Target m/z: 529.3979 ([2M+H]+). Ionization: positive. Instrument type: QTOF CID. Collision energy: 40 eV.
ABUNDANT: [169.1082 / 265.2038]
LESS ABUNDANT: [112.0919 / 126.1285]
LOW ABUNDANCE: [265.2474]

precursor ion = C28H49N8O2+
fragments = 265.2038 C14H25N4O+, 169.1082 C7H13N4O+, 126.1285 C8H16N+
formula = C14H24N4O
smiles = Cc1n[nH]c(C)c1NC(=O)CNC1CCCC1(C)C
